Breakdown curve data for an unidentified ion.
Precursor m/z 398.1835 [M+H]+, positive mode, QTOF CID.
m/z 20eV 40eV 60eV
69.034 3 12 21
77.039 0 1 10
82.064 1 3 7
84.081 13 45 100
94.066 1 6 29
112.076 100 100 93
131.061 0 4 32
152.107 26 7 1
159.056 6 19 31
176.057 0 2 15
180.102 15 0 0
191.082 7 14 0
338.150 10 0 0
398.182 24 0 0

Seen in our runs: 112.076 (C6H10NO+) tops the low-energy scan, 84.081 (C5H10N+) tops the high-energy scan.
1. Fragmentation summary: 180.102 C10H14NO2+, 152.107 C9H14NO+, 112.076 C6H10NO+, 94.066 C6H8N+, 84.081 C5H10N+, 69.034 C4H5O+
2. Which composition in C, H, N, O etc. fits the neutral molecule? C20H23N5O4
3. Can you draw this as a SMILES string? COC(=O)c1cn(-c2ccc(NC(=O)C3CCN(C(=O)C4CC4)CC3)cc2)nn1
